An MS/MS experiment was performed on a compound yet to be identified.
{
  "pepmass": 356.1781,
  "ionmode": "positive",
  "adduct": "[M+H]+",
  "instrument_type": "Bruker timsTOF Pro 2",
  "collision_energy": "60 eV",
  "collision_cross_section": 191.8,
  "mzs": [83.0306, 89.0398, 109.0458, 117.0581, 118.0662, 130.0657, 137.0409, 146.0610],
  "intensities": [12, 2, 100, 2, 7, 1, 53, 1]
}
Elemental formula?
C20H22FN3O2
What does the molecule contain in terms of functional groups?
amide, lactam, benzene ring, pyridine, aryl fluoride
In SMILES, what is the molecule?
C(C)N1C(=O)CC(CNC(=O)c2ccc(F)cc2C)C1c1cccnc1
